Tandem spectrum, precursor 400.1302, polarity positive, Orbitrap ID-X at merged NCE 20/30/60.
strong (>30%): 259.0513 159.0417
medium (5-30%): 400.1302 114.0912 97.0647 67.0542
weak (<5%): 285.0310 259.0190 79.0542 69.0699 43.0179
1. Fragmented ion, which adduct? [M+H]+
2. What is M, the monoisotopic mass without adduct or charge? 399.1228
3. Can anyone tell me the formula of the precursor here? C18H21F3N3O2S+
4. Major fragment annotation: 259.0513 C11H10F3N2S+; 159.0417 C8H6F3+; 114.0912 C6H12NO+
5. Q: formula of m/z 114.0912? C6H12NO+
6. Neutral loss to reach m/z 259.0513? C7H11NO2
7. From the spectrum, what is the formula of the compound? C18H20F3N3O2S
8. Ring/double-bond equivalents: 9
9. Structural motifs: amide; primary amine; benzene ring; thiazole; trifluoromethyl
10. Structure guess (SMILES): NC(C(=O)Nc1ncc(Cc2ccc(C(F)(F)F)cc2)s1)C1CCOCC1
